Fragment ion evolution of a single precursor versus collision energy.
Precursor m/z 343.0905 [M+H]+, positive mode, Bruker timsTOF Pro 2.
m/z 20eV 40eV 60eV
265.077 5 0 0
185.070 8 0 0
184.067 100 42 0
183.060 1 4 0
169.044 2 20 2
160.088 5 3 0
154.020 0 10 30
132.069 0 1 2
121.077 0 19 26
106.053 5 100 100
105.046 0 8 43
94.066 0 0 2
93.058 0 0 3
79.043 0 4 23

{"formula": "C13H18N4O3S2", "smiles": "Cc1nc(S(=O)(=O)Nc2ccc(N=S(C)(C)=O)cc2)cn1C"}
